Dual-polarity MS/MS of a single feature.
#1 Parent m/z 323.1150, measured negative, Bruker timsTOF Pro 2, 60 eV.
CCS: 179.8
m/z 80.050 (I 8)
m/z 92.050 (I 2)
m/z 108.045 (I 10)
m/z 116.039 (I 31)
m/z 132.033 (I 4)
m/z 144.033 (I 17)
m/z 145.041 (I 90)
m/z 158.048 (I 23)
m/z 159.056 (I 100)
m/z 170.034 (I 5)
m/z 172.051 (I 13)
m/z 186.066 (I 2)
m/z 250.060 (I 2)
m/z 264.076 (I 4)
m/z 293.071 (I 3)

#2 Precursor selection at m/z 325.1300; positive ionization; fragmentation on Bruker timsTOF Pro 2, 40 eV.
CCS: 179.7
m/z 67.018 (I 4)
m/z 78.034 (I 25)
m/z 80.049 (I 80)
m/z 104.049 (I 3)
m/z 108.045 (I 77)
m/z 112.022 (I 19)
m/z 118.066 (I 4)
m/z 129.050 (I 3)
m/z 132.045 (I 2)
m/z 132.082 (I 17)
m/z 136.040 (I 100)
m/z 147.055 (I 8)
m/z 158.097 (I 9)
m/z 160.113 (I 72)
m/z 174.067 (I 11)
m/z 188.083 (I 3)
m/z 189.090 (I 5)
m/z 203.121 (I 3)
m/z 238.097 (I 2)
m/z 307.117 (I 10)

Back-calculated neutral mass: 324.1223 from 323.1150 as [M-H]-, 324.1227 from 325.1300 as [M+H]+.
- Write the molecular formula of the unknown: C17H16N4O3
- Major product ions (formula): from the [M+H]+ precursor, 174.067 C9H8N3O+; 136.040 C7H6NO2+; 108.045 C6H6NO+; 80.049 C5H6N+; 78.034 C5H4N+
- Please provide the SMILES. CN(Cc1nc2ccccc2c(=O)[nH]1)C(=O)c1ccn(C)c(=O)c1
